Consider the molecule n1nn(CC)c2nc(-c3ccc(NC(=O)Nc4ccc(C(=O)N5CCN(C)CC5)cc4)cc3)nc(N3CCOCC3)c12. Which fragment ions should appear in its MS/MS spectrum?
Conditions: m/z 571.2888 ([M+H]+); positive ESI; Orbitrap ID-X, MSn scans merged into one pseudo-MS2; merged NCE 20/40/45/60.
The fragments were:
120.0443 (100), 65.0385 (70), 92.0494 (41), 110.0600 (8), 146.0236 (4), 471.1893 (4), 90.0338 (4), 206.0614 (4)
